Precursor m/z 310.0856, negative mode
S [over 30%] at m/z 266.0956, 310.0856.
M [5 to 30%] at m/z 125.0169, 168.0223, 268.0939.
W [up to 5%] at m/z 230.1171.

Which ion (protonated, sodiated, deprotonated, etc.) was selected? [M-H]-
Mass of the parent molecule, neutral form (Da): 311.0924
Which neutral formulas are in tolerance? C15H18ClNO4 (+1.4 ppm), C19H12F3N (+2.2 ppm), C16H13N3O4 (+7.3 ppm); 50 CHNOPSFCl formulas within 10 ppm
Which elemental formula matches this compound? C15H18ClNO4
Which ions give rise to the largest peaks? 266.0956 C14H17ClNO2-; 230.1171 C14H16NO2-; 168.0223 C8H7ClNO-; 125.0169 C7H6Cl-
Top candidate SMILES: Cc1cc(C(=O)NC(C(=O)O)C2CCOCC2)ccc1Cl
Compound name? 2-[(4-chloro-3-methylphenyl)formamido]-2-(oxan-4-yl)acetic acid
MS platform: Bruker timsTOF Pro 2
Which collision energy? 20 eV
Collision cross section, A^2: 178.8
